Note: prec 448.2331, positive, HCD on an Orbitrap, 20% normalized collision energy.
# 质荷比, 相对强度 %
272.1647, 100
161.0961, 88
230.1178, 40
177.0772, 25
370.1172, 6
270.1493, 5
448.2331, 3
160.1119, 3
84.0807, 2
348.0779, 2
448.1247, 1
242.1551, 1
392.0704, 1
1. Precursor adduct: [M+H]+
2. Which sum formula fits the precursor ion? C25H30N5O3+
3. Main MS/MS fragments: 272.1647 C17H22NO2+, 270.1493 C17H20NO2+, 230.1178 C14H16NO2+, 177.0772 C8H9N4O+, 161.0961 C11H13O+
4. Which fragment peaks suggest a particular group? 84.0807 = tetrahydropyridinium (piperidine type)
5. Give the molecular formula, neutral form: C25H29N5O3
6. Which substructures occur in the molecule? amide; benzene ring; piperidine; pyrazole; pyrimidine
7. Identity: 5-(1-methyl-1H-pyrazol-4-yl)-2-{[1-(4-phenyloxane-4-carbonyl)piperidin-4-yl]oxy}pyrimidine
8. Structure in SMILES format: C1COCCC1(C(=O)N1CCC(Oc2ncc(-c3cnn(C)c3)cn2)CC1)c1ccccc1
